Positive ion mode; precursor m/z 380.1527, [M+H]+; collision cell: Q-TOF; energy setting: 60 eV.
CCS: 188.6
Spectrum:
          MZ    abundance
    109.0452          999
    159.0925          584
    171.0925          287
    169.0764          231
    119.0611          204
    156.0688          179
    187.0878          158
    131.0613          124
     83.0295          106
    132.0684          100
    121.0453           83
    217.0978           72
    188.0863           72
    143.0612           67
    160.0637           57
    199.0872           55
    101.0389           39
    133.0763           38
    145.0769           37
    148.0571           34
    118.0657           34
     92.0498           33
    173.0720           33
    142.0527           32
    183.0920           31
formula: C20H18FN5O2
name: 1-[(3-fluorophenyl)methyl]-N-[2-(2-oxopyrrolidin-1-yl)phenyl]-1H-1,2,3-triazole-4-carboxamide
smiles: O=C(Nc1ccccc1N1CCCC1=O)c1cn(Cc2cccc(F)c2)nn1
